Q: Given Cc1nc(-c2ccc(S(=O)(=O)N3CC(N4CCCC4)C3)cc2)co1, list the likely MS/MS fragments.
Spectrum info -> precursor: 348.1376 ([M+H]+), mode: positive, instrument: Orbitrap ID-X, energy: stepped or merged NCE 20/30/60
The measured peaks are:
	m/z 56.049 intensidad 0.031
	m/z 84.081 intensidad 0.192
	m/z 97.088 intensidad 0.042
	m/z 98.096 intensidad 0.291
	m/z 110.096 intensidad 0.479
	m/z 125.107 intensidad 0.029
	m/z 146.060 intensidad 0.037
	m/z 158.060 intensidad 0.574
	m/z 174.055 intensidad 0.065
	m/z 186.066 intensidad 0.159
	m/z 222.022 intensidad 0.303
	m/z 348.137 intensidad 1.000
